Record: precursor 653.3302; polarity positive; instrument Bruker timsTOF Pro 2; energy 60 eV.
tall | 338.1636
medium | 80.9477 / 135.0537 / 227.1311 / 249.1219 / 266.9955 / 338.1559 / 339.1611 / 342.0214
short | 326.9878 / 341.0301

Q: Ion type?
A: [2M+Na]+
Q: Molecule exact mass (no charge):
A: 315.1695
Q: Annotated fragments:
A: 135.0537 C5H8N2NaO+
Q: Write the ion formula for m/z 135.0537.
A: C5H8N2NaO+
Q: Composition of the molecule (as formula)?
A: C16H21N5O2
Q: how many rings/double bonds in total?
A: 9
Q: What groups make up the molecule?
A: amide, methoxy, tertiary amine, benzene ring, pyrrolidine
Q: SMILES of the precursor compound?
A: COCC1(C(N)=O)CCCN1Cc1cnn(-c2ccccc2)n1
